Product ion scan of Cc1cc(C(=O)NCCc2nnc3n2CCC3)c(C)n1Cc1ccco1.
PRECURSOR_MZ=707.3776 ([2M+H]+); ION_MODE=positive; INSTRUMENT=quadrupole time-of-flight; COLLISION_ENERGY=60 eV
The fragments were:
mz:81.034 ab:15 [C5H5O+], mz:136.087 ab:7 [C7H10N3+], mz:179.093 ab:6 [C8H11N4O+], mz:202.087 ab:100 [C12H12NO2+], mz:354.193 ab:4 [C19H24N5O2+]
